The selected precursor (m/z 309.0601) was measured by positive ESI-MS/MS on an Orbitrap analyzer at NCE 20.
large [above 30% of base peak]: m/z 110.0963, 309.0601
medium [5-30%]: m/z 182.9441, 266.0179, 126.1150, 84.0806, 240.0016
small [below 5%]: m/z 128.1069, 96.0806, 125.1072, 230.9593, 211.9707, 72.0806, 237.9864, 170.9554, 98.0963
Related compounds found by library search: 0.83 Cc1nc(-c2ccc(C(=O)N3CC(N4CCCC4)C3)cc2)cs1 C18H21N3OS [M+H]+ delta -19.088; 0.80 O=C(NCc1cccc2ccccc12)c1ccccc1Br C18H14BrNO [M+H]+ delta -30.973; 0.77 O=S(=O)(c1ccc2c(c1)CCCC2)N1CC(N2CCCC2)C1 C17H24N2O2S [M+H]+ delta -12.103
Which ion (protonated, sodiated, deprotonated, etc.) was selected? [M+H]+
So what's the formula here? C14H17BrN2O
Structure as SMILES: O=C(c1ccccc1Br)N1CC(N2CCCC2)C1
